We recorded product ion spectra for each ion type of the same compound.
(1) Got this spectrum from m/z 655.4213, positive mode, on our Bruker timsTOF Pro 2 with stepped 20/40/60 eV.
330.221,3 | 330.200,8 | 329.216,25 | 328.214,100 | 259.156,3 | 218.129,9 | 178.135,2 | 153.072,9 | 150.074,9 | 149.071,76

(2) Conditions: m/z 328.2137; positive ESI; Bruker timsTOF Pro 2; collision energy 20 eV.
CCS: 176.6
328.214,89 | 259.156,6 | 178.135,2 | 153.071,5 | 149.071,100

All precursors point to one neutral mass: 327.2070 from 655.4213 as [2M+H]+; 327.2064 from 328.2137 as [M+H]+.
Q: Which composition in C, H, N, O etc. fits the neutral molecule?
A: C18H25N5O
Q: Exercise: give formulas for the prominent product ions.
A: from the [M+H]+ precursor, 149.071 C8H9N2O+
Q: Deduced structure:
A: Cc1nn(C)c(C)c1C1CCCN1C(=O)c1ccc(N(C)C)nc1
